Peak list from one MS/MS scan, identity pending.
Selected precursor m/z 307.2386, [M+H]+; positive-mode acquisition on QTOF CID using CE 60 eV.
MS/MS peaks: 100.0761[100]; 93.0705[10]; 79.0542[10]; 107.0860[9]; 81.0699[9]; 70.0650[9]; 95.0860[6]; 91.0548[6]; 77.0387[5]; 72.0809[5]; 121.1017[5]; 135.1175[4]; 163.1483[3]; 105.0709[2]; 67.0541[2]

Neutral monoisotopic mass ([M+H]+): 307.2386 - 1.0073 = 306.2313 Da
Tolerance 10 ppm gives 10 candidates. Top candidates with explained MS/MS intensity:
C15H31FN2O3 -1.8 ppm, 62%
C18H30N2O2 +1.9 ppm, 97%
C11H27FN8O +7.0 ppm, 71%
C15H34N2O2S -9.1 ppm, 62%
C13H28F2N6 -9.9 ppm, 17%
Assigned: C18H30N2O2; ppm error +1.9; rings + double bonds 5.
Explained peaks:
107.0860 C8H11+, loss of C10H20N2O2
100.0761 C5H10NO+, loss of C13H21NO; methylene-morpholinium
95.0860 C7H11+, loss of C11H20N2O2
93.0705 C7H9+, loss of C11H22N2O2
81.0699 C6H9+, loss of C12H22N2O2
79.0542 C6H7+, loss of C12H24N2O2
70.0650 C4H8N+, loss of C14H23NO2
These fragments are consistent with N-[1-(adamantan-1-yl)ethyl]-2-(morpholin-4-yl)acetamide, C18H30N2O2 (CC(NC(=O)CN1CCOCC1)C12CC3CC(CC(C3)C1)C2).
